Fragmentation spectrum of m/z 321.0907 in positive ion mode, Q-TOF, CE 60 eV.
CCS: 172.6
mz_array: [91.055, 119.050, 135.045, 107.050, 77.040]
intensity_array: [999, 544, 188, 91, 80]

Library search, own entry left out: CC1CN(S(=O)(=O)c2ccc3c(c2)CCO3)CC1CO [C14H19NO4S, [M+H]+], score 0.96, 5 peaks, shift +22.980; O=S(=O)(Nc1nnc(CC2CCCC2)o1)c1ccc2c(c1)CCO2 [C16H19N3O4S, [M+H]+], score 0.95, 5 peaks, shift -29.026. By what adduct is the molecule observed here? [M+H]+. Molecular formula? C15H16N2O4S. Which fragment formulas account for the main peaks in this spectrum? 119.050 C8H7O+; 107.050 C7H7O+; 91.055 C7H7+; 77.040 C6H5+. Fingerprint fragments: 91.055 = benzyl/tropylium, 77.040 = phenyl. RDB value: 9. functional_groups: sulfonamide; benzene ring. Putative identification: N-(5-cyclopropyl-3-methyl-1,2-oxazol-4-yl)-2,3-dihydro-1-benzofuran-5-sulfonamide. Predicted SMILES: Cc1noc(C2CC2)c1NS(=O)(=O)c1ccc2c(c1)CCO2.
